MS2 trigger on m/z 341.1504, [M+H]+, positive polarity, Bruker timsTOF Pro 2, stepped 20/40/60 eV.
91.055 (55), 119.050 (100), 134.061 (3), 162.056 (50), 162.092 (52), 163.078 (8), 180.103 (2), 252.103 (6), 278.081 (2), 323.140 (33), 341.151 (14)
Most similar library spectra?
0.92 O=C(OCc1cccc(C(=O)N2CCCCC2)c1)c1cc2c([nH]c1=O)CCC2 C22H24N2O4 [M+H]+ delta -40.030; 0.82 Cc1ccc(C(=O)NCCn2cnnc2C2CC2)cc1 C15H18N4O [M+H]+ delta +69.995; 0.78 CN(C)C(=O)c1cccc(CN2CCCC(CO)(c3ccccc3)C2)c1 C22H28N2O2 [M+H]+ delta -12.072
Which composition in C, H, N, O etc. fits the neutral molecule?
C19H20N2O4
Which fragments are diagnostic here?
91.055 = benzyl/tropylium
Moieties:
ester, amide, benzene ring, pyridine
Deduced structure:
CN(C)C(=O)c1cccc(COC(=O)c2cc3c([nH]c2=O)CCC3)c1
